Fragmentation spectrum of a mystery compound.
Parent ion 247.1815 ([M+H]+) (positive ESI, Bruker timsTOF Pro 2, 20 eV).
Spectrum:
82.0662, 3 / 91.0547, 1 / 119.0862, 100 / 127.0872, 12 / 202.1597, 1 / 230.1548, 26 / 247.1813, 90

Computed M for [M+H]+: 247.1815 - 1.0073 = 246.1742
Even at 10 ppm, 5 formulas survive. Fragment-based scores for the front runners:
C12H23FN2O2 -0.5 ppm, 28%
C15H22N2O +4.1 ppm, 100%
C12H26N2OS -9.6 ppm, 10%
Top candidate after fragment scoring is C15H22N2O at +4.1 ppm with RDBE 6.
With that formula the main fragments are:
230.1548 C15H20NO+, loss of ammonia (H3N)
127.0872 C6H11N2O+, loss of C9H12
119.0862 C9H11+, loss of C6H12N2O
This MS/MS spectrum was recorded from CCc1cccc(CN2CC(C)C(C(N)=O)C2)c1, which has the formula C15H22N2O.
